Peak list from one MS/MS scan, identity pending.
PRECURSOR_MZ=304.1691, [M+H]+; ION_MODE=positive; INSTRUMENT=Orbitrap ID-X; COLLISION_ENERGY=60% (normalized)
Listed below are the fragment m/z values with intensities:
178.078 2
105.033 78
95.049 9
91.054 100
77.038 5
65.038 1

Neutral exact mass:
303.1623
Annotate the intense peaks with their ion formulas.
105.033 C7H5O+, 91.054 C7H7+, 77.038 C6H5+
Fragment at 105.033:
C7H5O+
Which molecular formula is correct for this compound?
C21H21NO
Enter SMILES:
OC(c1ccccc1)C(NCc1ccccc1)c1ccccc1
